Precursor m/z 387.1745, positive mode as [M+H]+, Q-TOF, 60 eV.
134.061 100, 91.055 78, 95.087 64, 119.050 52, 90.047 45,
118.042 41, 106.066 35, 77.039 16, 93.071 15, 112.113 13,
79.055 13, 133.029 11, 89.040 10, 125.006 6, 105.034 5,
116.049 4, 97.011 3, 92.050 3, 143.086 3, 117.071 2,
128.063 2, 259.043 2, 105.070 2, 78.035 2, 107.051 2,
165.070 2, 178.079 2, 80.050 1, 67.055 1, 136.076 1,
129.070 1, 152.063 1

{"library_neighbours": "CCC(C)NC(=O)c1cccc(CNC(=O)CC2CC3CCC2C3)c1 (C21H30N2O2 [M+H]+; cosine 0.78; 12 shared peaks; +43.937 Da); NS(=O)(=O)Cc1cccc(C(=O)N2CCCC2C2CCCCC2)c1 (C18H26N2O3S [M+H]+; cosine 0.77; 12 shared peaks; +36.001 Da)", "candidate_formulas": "C14H26N8OS2 (+0.3 ppm), C21H26N2O3S (+2.1 ppm), C18H30ClF3OS (+3.7 ppm), C10H23F5N6O4 (-7.4 ppm), C15H31FN2O4S2 (-9.6 ppm); 100 CHNOPSFCl formulas within 10 ppm", "formula": "C21H26N2O3S", "smiles": "NCC1CCC(NC(=O)c2cccc(CS(=O)(=O)c3ccccc3)c2)CC1", "name": "3-[(benzenesulfonyl)methyl]-N-[(1r,4r)-4-(aminomethyl)cyclohexyl]benzamide"}
